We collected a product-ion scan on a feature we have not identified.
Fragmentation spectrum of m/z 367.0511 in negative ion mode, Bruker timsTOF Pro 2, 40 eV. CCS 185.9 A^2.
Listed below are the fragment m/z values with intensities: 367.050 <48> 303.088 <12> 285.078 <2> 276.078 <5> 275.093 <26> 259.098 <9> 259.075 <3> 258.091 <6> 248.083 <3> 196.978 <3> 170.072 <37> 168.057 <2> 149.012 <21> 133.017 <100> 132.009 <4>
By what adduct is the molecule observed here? [M-H]-
Which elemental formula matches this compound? C17H12N4O4S
Functional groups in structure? aniline nitrogen; sulfonamide; benzene ring; pyrimidine
Which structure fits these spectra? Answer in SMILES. O=c1[nH]c2ccc(S(=O)(=O)Nc3cnc(-c4ccccc4)nc3)cc2o1
